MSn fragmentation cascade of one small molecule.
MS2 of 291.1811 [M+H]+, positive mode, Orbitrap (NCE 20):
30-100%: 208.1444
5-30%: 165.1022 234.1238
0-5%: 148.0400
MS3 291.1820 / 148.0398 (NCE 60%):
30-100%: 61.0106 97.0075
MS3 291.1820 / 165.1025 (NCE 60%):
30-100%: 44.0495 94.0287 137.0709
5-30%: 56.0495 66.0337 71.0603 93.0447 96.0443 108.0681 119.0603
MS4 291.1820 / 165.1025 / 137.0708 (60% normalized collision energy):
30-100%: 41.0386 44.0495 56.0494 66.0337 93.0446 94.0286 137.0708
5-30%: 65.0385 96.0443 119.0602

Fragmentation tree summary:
C15H23N4O2+, minus C6H10N2O gives C9H13N2O+, minus C2H4 gives C7H9N2O+
{"formula": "C15H22N4O2", "smiles": "CCOc1cccc(N2CCN(C(=O)NC3CC3)CC2)n1"}
